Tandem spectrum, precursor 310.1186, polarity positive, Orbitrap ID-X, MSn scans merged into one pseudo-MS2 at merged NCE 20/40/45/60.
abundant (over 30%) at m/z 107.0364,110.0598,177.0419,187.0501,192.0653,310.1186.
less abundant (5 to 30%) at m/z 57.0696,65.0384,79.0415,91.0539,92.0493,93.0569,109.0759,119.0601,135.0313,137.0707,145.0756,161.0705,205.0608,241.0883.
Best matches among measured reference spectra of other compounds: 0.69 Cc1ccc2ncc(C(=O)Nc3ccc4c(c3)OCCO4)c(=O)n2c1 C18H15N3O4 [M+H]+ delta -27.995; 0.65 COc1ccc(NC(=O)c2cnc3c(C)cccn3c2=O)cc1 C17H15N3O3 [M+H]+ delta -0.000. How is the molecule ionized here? [M+H]+. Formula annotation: C17H15N3O3. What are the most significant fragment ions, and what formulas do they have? 187.0501 C10H7N2O2+, 110.0598 C6H8NO+, 107.0364 C6H5NO+. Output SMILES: COc1ccccc1NC(=O)c1cnc2ccc(C)cn2c1=O. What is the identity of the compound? N-(2-methoxyphenyl)-7-methyl-4-oxo-4H-pyrido[1,2-a]pyrimidine-3-carboxamide.
